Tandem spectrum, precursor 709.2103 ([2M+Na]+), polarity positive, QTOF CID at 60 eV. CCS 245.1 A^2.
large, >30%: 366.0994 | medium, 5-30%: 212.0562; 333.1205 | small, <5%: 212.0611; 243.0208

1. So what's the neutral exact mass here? 343.1103
2. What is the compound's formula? C16H17N5O2S
3. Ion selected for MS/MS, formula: C32H34N10NaO4S2+
4. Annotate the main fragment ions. 366.0994 C16H17N5NaO2S+
